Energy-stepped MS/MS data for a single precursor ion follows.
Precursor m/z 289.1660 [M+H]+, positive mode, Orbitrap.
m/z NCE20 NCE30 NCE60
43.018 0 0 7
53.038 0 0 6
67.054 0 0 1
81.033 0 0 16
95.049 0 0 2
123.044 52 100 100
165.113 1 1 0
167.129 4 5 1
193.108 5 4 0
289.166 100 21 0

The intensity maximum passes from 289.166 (C15H21N4O2+) at low energy to 123.044 (C7H7O2+) at high energy.
Determine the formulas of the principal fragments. 123.044 C7H7O2+, 81.033 C5H5O+
Proposed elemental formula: C15H20N4O2
Inferred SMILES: Cc1cc(C(=O)N2CCN(c3nccn3C)CC2)c(C)o1
